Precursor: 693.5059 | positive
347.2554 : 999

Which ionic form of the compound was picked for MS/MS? [2M+H]+. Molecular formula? C18H30N6O. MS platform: Bruker timsTOF Pro 2. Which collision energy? 20 eV. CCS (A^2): 264.1.
